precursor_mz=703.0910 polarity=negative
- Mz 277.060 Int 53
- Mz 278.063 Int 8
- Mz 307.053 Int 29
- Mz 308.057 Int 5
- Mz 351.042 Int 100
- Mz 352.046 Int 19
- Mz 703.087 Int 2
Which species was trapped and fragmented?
[2M-H]-
Elemental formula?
C16H11F3N2O2S
What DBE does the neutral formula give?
11
Which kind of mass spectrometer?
Bruker timsTOF Pro 2
Energy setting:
20 eV
Collision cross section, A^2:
226.0
